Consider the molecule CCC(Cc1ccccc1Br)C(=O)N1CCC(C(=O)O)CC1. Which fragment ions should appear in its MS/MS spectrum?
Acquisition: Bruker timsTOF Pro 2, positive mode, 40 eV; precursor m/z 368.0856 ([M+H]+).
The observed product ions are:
s [above 30% of base peak]: 168.965 [C7H6Br+]
m [5-30%]: 112.077 [C6H10NO+], 130.087 [C6H12NO2+]
w [below 5%]: 84.082 [C5H10N+]
